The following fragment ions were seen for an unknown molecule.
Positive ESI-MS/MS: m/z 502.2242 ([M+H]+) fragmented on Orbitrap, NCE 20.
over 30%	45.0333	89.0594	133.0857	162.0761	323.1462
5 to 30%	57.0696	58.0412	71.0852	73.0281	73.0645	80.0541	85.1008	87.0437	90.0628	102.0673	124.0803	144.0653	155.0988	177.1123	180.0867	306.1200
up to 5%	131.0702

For [M+H]+ the neutral molecule weighs 502.2242 - 1.0073 = 501.2169.
Considering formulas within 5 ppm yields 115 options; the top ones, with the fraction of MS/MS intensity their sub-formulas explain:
C20H32FN7O5S -0.1 ppm, 93%
C18H35N3O13 -0.1 ppm, 91%
C20H38ClFN3O6P -0.3 ppm, 94%
C21H38Cl2FN3O5 -0.7 ppm, 93%
C24H33F2NO8 -1.0 ppm, 91%
Rather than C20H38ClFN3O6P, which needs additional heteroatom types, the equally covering C18H35N3O13 is selected (-0.1 ppm, RDBE 3).
Fragment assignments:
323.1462 C12H23N2O8+, loss of C6H13NO5
177.1123 C8H17O4+, loss of C10H19N3O9
162.0761 C6H12NO4+, loss of C12H24N2O9
144.0653 C6H10NO3+, loss of C12H26N2O10
133.0857 C6H13O3+, loss of C12H23N3O10
89.0594 C4H9O2+, loss of C14H27N3O11
73.0281 C3H5O2+, loss of C15H31N3O11
57.0696 C4H9+, loss of C14H27N3O13; butyl cation
45.0333 C2H5O+, loss of C16H31N3O12
Substructure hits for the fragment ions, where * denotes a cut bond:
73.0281 *C(O)C(*)CO
Confirmed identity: D-Glucosaminide, C18H35N3O13, OC1C(N)C(O)OC(CO)C1OC1OC(CO)C(OC2OC(CO)C(O)C(O)C2N)C(O)C1N
npclassifier: Carbohydrates; Polyols
Source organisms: Mycosphaerella pinodes
